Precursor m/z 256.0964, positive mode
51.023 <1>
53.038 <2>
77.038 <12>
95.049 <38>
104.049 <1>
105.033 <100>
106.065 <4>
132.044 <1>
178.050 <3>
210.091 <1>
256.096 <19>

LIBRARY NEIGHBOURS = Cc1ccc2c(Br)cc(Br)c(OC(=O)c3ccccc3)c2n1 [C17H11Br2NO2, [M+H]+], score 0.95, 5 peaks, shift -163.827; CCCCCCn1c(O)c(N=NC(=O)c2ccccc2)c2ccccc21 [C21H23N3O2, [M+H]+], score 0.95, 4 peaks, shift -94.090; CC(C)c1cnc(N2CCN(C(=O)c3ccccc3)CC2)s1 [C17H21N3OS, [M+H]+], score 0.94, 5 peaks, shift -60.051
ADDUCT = [M+H]+
NEUTRAL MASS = 255.0895
FORMULA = C15H13NO3
DIAGNOSTIC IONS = 105.033 = benzoyl; 77.038 = phenyl
GROUPS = carboxylic acid; ketone; benzene ring
NAME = Ketorolac
SMILES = O=C(c1ccccc1)c1ccc2n1CCC2C(=O)O
INSTRUMENT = Orbitrap ID-X
COLLISION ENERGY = NCE 20/30/60 merged
